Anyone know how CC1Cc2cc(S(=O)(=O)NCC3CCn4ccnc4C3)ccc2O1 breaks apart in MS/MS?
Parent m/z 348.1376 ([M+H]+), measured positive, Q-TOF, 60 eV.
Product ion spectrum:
mz 181.032, rel_int 3, ann C9H9O2S+ | mz 161.072, rel_int 3 | mz 149.060, rel_int 22 | mz 135.092, rel_int 5, ann C8H11N2+ | mz 133.065, rel_int 31, ann C9H9O+ | mz 121.077, rel_int 100, ann C7H9N2+ | mz 119.061, rel_int 5, ann C7H7N2+ | mz 118.042, rel_int 3 | mz 107.056, rel_int 9 | mz 106.053, rel_int 5, ann C6H6N2+ | mz 105.070, rel_int 15, ann C8H9+ | mz 103.055, rel_int 15, ann C8H7+ | mz 83.061, rel_int 8, ann C4H7N2+ | mz 81.046, rel_int 4, ann C4H5N2+ | mz 79.055, rel_int 21, ann C6H7+ | mz 77.039, rel_int 17, ann C6H5+
CCS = 182.5
